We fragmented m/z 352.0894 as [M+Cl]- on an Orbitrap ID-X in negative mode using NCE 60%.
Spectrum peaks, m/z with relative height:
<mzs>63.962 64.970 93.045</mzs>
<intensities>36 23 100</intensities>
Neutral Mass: 317.1198
Precursor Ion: C16H19ClN3O2S-
Fragments: 93.045 C5H5N2-; 64.970 HO2S-; 63.962 O2S-
Formula: C16H19N3O2S
Smiles: O=S(=O)(CCc1ccccc1)NC1CN(c2ccccn2)C1
Name: 2-phenyl-N-[1-(pyridin-2-yl)azetidin-3-yl]ethane-1-sulfonamide
